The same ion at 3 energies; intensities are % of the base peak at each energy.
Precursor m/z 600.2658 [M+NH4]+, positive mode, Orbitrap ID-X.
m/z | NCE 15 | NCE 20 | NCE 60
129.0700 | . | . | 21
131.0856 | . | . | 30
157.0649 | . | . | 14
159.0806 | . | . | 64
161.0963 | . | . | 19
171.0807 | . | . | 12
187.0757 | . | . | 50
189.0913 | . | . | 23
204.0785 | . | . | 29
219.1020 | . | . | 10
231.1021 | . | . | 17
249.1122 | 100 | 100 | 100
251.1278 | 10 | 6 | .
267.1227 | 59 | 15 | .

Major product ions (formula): 267.1227 C14H19O5+; 249.1122 C14H17O4+; 231.1021 C14H15O3+; 204.0785 C12H12O3+; 189.0913 C12H13O2+; 187.0757 C12H11O2+; 159.0806 C11H11O+; 157.0649 C11H9O+. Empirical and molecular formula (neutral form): C28H38O13. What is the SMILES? COc1cc(C2c3c(cc(OC)c(O)c3OC)CC(COC3OC(CO)C(O)C(O)C3O)C2CO)cc(OC)c1O.
